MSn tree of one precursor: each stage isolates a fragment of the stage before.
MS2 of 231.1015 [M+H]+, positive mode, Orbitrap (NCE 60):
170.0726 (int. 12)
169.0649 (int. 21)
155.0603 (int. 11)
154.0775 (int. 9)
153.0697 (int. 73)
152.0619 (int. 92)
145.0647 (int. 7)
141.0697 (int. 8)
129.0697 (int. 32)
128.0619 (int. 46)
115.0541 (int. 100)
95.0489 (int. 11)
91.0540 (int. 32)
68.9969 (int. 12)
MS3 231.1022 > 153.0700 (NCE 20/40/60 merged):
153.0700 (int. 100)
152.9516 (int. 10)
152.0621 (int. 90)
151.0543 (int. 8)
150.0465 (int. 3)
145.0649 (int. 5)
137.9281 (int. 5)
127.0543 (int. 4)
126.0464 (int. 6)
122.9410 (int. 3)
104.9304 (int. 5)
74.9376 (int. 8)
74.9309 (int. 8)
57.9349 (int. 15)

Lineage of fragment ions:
C14H15O3+ -(C2H6O3)-> C12H9+
Formula: C14H14O3
Np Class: Shikimates and Phenylpropanoids > Styrylpyrones > Kavalactones and derivatives
Name: Kawain
Smiles: COC1=CC(=O)OC(C=Cc2ccccc2)C1
